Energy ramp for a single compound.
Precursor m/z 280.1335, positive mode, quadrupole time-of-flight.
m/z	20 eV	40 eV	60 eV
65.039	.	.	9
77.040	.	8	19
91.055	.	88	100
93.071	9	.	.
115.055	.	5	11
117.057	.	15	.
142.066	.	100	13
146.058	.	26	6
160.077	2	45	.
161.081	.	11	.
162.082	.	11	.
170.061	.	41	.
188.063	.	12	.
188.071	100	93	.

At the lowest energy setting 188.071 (C11H10NO2+) is the base peak; at the highest, 91.055 (C7H7+) is.
Which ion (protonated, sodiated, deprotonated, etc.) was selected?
[M+H]+
Key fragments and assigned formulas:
188.071 C11H10NO2+, 170.061 C11H8NO+, 160.077 C10H10NO+, 142.066 C10H8N+, 117.057 C8H7N+, 115.055 C9H7+, 91.055 C7H7+, 77.040 C6H5+
Write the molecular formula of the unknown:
C18H17NO2
Can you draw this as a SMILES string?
Cc1cccc(N2C(=O)C3C(C2=O)C2C=CC3C23CC3)c1
